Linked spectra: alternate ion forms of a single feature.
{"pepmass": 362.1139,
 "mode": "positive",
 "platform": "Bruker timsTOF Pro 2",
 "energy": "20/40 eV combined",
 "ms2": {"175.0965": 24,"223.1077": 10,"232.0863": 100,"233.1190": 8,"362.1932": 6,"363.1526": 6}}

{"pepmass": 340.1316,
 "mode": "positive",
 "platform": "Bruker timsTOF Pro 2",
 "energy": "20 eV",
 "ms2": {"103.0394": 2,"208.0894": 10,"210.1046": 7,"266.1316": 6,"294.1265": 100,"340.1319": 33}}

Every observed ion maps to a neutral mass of 339.1247 from 362.1139 as [M+Na]+, 339.1243 from 340.1316 as [M+H]+.
1. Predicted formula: C17H22ClNO4
2. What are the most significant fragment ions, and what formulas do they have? from the [M+H]+ precursor, 294.1265 C16H21ClNO2+; 266.1316 C15H21ClNO+; 210.1046 C12H17ClN+; 208.0894 C12H15ClN+
3. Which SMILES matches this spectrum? COC(C)(C(=O)O)C(=O)N1CCC(Cc2ccccc2Cl)CC1
